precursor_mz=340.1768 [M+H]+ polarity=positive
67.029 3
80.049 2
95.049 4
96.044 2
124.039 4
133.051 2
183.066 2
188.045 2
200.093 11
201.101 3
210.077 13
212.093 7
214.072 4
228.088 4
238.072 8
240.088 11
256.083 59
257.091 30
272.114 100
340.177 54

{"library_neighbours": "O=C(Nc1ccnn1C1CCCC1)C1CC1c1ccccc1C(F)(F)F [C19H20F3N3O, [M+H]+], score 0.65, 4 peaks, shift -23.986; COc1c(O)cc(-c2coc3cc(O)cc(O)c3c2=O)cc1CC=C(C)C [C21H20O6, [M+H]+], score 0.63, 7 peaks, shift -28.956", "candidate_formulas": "C18H21N5O2 (0.0 ppm), C9H23FN9O2P (-0.3 ppm), C15H25ClF3N3 (+1.8 ppm); 17 CHNOPSFCl formulas within 5 ppm", "formula": "C18H21N5O2", "fragments": "272.114 C13H14N5O2+, 257.091 C12H11N5O2+, 256.083 C12H10N5O2+", "groups": "methoxy; aniline nitrogen; benzene ring; imidazole; pyrimidine", "smiles": "COc1ccc(Nc2ncnc3c2ncn3C)cc1OC1CCCC1", "name": "N-[3-(cyclopentyloxy)-4-methoxyphenyl]-9-methyl-9H-purin-6-amine", "instrument": "Orbitrap ID-X, MSn scans merged into one pseudo-MS2", "collision_energy": "NCE 20/30/40/60 merged"}
